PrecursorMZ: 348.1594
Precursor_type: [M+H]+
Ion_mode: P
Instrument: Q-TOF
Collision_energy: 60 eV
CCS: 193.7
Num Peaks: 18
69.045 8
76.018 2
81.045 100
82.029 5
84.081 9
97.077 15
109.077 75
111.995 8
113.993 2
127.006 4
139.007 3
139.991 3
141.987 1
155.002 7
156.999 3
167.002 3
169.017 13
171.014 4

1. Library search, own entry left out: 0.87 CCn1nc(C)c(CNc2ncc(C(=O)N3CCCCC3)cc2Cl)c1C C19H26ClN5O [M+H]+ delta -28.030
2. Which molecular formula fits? C17H22ClN5O
3. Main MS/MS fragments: 169.017 C7H6ClN2O+; 109.077 C6H9N2+; 97.077 C5H9N2+; 84.081 C5H10N+; 81.045 C4H5N2+
4. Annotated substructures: amide; pyridine; piperidine; pyrazole; aryl chloride
5. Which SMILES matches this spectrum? CCn1cc(CNc2ncc(C(=O)N3CCCCC3)cc2Cl)cn1
